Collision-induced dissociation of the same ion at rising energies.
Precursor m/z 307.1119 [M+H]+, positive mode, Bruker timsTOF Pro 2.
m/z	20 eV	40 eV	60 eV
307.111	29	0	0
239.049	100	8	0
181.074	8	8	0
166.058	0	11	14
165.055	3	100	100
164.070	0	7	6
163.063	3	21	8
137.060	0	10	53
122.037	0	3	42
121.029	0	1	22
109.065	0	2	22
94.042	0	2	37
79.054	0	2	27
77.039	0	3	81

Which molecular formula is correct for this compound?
C15H18N2O3S
Assigned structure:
COc1ccc(-c2nnc(SC3CCCC3)o2)cc1OC
